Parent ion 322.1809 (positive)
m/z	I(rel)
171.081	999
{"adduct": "[M+H]+", "candidate_formulas": "C15H29Cl2N3 (-0.7 ppm), C18H24FNO3 (-1.2 ppm), C21H23NO2 (+2.3 ppm), C11H24FN7OS (-3.4 ppm), C13H27N3O4S (+4.3 ppm); 14 CHNOPSFCl formulas within 5 ppm", "formula": "C21H23NO2", "precursor_ion": "C21H24NO2+", "fragments": "171.081 C12H11O+", "smiles": "c1ccc2ccc(OC)c(CNCCc3ccc(OC)cc3)c2c1", "instrument": "Orbitrap ID-X", "collision_energy": "NCE 15%"}
